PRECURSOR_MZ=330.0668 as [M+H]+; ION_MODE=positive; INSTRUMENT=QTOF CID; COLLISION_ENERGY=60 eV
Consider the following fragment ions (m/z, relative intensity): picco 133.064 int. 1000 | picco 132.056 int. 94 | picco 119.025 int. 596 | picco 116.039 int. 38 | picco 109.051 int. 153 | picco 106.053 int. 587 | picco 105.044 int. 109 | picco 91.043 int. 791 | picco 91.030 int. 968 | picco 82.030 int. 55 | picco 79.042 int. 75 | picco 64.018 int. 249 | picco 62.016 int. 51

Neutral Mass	329.0583
Precursor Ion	C14H12N5O3S+
Fragments	132.056 C7H6N3+; 119.025 C6H3N2O+; 91.043 C6H5N+; 91.030 C5H3N2+; 64.018 C4H2N+
Formula	C14H11N5O3S
Rdbe	12
Groups	aniline nitrogen; nitrile; sulfonamide; benzene ring
Smiles	O=S(C)(=O)Nc1ccc(-c2noc(-c3cc(C#N)c[nH]3)n2)cc1
